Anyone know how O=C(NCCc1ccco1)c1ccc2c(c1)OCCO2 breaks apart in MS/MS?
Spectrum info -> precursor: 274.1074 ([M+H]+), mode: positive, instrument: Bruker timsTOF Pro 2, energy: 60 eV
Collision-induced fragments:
strong (>30%): 107.014 [C6H3O2+] 135.045 [C8H7O2+]
medium (5-30%): 77.040 [C6H5+] 79.019 [C5H3O+] 93.035 [C6H5O+] 95.050 [C6H7O+] 137.060 [C8H9O2+] 163.040 [C9H7O3+]
weak (<5%): 79.055 [C6H7+] 94.043 [C6H6O+]
CCS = 161.8
